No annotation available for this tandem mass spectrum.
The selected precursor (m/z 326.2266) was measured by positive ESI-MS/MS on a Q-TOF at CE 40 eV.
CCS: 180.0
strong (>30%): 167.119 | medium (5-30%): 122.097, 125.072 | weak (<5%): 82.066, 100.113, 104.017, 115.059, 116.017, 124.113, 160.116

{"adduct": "[M+H]+", "neutral_mass": "325.2188", "precursor_ion": "C17H32N3OS+", "fragments": "167.119 C9H15N2O+, 125.072 C6H9N2O+, 124.113 C8H14N+, 122.097 C8H12N+, 104.017 C3H6NOS+", "formula": "C17H31N3OS", "rdbe": "4", "groups": "tertiary amine, urea, thioether, pyrrolidine", "smiles": "CCC1(CC)CN(C(=O)NCC2CCN(C3CC3)C2)CCS1", "name": "N-[(1-cyclopropylpyrrolidin-3-yl)methyl]-2,2-diethylthiomorpholine-4-carboxamide"}
